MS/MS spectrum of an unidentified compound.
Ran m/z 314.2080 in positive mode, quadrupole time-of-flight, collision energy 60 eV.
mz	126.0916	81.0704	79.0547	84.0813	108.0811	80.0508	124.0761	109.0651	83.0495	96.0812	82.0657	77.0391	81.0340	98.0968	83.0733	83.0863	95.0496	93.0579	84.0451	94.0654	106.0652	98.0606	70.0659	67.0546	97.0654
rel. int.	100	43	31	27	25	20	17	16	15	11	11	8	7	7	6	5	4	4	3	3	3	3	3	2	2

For [M+H]+ the neutral molecule weighs 314.2080 - 1.0073 = 313.2007.
Taking C15H27N3O4 from the 15 candidates at 10 ppm (+1.8 ppm error, RDBE 4).
Given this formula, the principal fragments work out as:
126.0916 C7H12NO+, loss of C8H16N2O3
108.0811 C7H10N+, loss of C8H18N2O4
84.0813 C5H10N+, loss of C10H18N2O4; tetrahydropyridinium (piperidine type)
81.0704 C6H9+, loss of C9H19N3O4
79.0547 C6H7+, loss of C9H21N3O4
Observed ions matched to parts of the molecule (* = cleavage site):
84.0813 *C1CCCN(*)C1
Formula C15H27N3O4 - structure COCC(NC(=O)N1CCCC(CC(N)=O)C1)C1CCCO1.
